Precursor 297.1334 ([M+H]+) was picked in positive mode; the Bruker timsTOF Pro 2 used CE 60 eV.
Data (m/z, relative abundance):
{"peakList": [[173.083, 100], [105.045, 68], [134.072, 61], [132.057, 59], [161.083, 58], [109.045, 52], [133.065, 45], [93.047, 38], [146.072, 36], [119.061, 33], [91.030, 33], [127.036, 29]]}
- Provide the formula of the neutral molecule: C14H15F3N4
- Structure, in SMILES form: Cc1nnc(N2CC3CCC3(C(F)(F)F)C2)c(C#N)c1C
